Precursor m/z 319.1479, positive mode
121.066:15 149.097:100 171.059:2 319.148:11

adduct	[M+H]+
formula	C17H22N2O2S
fragments	149.097 C10H13O+, 121.066 C8H9O+
diagnostic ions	121.066 = methoxybenzyl
groups	amide, methoxy, benzene ring
name	N-ethyl-N-[1-(4-methoxyphenyl)propan-2-yl]-3-methyl-1,2-thiazole-4-carboxamide
smiles	c1(C)nscc1C(=O)N(CC)C(C)Cc1ccc(OC)cc1
instrument	Bruker timsTOF Pro 2
collision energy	20 eV
ccs	169.8
